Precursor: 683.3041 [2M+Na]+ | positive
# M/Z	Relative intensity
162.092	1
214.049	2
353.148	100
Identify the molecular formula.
C18H22N2O4
Precursor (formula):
C36H44N4NaO8+
Product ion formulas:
353.148 C18H22N2NaO4+
Substructure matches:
carboxylic acid, amide, lactam, benzene ring, piperidine
Resolved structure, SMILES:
O=C(O)CCC1CCCCN1C(=O)CN1Cc2ccccc2C1=O
Which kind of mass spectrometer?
Bruker timsTOF Pro 2
CE:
40 eV
Collision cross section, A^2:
247.7
